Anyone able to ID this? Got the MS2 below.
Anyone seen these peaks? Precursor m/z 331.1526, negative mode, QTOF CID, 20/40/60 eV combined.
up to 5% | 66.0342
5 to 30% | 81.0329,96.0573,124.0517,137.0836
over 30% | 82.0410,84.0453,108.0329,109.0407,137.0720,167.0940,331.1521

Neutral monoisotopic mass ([M-H]-): 331.1526 + 1.0073 = 332.1599 Da
44 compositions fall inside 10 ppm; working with C15H20N6O3 (+0.6 ppm; RDBE 9).
Fragment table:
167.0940 C7H11N4O-, loss of C8H8N2O2
137.0720 C7H9N2O-, loss of C8H10N4O2
109.0407 C5H5N2O-, loss of C10H14N4O2
84.0453 C4H6NO-, loss of C11H13N5O2
82.0410 C3H4N3-, loss of C12H15N3O3
Candidate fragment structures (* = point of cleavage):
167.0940 *N1CCOC(c2nncn2C)C1
137.0720 *Nc1cccnc1OCC
109.0407 *Nc1cccnc1O*
84.0453 *C1CN(*)CCO1
With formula C15H20N6O3, the structure that explains the spectrum is CCOc1ncccc1NC(=O)N1CCOC(c2nncn2C)C1.
